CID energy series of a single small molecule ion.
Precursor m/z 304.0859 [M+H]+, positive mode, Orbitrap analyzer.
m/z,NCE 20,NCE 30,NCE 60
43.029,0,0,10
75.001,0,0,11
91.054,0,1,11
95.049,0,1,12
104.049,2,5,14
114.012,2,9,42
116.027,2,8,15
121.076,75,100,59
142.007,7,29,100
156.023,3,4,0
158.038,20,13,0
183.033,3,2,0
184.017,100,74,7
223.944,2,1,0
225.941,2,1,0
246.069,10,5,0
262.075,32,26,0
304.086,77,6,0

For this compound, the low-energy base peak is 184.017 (C6H6N3O2S+) and the high-energy base peak is 142.007 (C4H4N3OS+).
1. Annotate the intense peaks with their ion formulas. 262.075 C11H12N5OS+; 184.017 C6H6N3O2S+; 158.038 C5H8N3OS+; 142.007 C4H4N3OS+; 121.076 C7H9N2+; 116.027 C3H6N3S+; 114.012 C3H4N3S+; 104.049 C7H6N+
2. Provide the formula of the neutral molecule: C13H13N5O2S
3. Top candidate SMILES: CC(=O)Nc1nnc(CC(=O)NN=Cc2ccccc2)s1
4. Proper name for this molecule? N-{5-[2-(2-benzylidenehydrazino)-2-oxoethyl]-1,3,4-thiadiazol-2-yl}acetamide
